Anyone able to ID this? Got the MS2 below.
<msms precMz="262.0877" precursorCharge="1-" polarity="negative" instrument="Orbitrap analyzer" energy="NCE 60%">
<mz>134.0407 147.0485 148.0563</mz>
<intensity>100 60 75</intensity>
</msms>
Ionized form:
[M-H]-
Write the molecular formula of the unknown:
C14H14FNO3
Best-matching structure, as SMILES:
CC(C)CN1C(=O)C(=CC(=O)O)c2cccc(F)c21
